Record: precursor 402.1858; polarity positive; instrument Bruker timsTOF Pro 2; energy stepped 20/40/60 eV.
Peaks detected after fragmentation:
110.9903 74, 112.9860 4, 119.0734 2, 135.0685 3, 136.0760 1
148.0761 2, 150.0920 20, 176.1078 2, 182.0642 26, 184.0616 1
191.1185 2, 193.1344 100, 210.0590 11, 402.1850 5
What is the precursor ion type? [M+H]+
Formula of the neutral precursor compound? C21H27N3O3S
Give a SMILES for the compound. COc1cccc(N2CCN(C(=O)C(NC(=O)c3cccs3)C(C)C)CC2)c1
